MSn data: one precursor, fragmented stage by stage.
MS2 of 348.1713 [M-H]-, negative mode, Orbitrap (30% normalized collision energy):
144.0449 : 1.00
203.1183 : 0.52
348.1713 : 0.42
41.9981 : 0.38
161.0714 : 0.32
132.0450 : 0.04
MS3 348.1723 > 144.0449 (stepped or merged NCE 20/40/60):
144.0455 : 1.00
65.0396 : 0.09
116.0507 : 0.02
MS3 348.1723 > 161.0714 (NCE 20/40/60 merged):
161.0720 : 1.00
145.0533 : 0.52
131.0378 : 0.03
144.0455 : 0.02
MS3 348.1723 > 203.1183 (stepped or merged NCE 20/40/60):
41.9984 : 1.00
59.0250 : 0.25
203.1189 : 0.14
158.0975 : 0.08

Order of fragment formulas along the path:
C21H22N3O2- -(C12H16N2O)-> C9H6NO-
C21H22N3O2- -(C12H13NO)-> C9H9N2O-
C21H22N3O2- -(C9H7NO)-> C12H15N2O-
1. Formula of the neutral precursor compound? C21H23N3O2
2. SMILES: c1cccc2c1C(NC(=O)NCc1ccc3c(c1)CC(=O)N3)CCCC2
3. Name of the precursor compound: 3-[(2-oxo-2,3-dihydro-1H-indol-5-yl)methyl]-1-{6,7,8,9-tetrahydro-5H-benzo[7]annulen-5-yl}urea
